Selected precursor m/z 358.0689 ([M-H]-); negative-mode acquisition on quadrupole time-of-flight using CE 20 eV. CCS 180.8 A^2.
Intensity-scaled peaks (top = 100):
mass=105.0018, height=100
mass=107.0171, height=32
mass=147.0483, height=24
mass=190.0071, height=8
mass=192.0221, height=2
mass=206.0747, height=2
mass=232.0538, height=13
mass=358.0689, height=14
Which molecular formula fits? C16H19ClFNO3S. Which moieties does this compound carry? amide; sulfone; benzene ring; aryl fluoride; aryl chloride. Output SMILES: CC(C)(C(=O)NC1CC1c1c(F)cccc1Cl)S(=O)(=O)C1CC1.
